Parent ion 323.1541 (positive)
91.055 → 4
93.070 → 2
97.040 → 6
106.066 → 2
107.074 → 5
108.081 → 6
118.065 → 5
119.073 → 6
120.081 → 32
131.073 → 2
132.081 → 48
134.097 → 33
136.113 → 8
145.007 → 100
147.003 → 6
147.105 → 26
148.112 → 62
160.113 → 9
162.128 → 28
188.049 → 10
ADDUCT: [M+H]+
FORMULA: C15H22N4O2S
FRAGMENTS: 148.112 C10H14N+; 145.007 C4H5N2O2S+; 134.097 C9H12N+; 132.081 C9H10N+; 120.081 C8H10N+
SMILES: CCN(CCNS(=O)(=O)c1cnn(C)c1)c1cccc(C)c1
INSTRUMENT: Bruker timsTOF Pro 2
COLLISION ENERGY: 40 eV
CCS: 175.7
